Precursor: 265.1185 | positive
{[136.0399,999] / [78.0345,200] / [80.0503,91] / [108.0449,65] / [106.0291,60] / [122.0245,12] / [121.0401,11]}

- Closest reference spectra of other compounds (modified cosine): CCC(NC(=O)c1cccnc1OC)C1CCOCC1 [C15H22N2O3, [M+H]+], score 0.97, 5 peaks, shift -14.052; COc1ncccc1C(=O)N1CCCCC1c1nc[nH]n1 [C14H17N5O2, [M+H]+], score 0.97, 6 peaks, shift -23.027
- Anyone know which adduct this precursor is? [M+H]+
- Theoretical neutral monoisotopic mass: 264.1110
- Candidate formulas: C13H16N2O4 (+0.8 ppm), C13H22ClFS (-1.0 ppm), C11H18F2N2OS (+1.6 ppm), C12H21ClO4 (-6.1 ppm), C11H21FN2S2 (-6.8 ppm); 17 CHNOPSFCl formulas within 10 ppm
- Based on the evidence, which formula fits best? C13H16N2O4
- Ion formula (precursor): C13H17N2O4+
- Assigned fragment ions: 136.0399 C7H6NO2+; 108.0449 C6H6NO+; 106.0291 C6H4NO+; 80.0503 C5H6N+; 78.0345 C5H4N+
- Index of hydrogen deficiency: 7
- Inferred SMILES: COc1ncccc1C(=O)NC1CCC(C(=O)O)C1
- Name: 3-(2-methoxypyridine-3-amido)cyclopentane-1-carboxylic acid
- MS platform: Bruker timsTOF Pro 2
- Which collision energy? 40 eV
- Collision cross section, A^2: 155.9
